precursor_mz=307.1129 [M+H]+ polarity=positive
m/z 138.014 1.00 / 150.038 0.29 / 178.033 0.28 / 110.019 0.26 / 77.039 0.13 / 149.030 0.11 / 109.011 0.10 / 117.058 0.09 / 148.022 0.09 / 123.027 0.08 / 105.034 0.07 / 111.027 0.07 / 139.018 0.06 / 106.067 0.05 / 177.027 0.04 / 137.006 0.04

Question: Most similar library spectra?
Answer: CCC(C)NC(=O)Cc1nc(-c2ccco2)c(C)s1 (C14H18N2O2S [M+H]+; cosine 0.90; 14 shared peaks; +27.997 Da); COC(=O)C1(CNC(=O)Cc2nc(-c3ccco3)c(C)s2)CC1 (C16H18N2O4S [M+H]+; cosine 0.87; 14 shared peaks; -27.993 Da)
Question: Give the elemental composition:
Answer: C15H18N2O3S
Question: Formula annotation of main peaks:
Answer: 178.033 C9H8NOS+, 150.038 C8H8NS+, 149.030 C8H7NS+, 148.022 C8H6NS+, 106.067 C7H8N+
Question: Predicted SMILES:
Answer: Cc1sc(CC(=O)NCC2CCCO2)nc1-c1ccco1
Question: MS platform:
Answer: Bruker timsTOF Pro 2
Question: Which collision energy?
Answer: 60 eV
Question: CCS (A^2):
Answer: 174.6
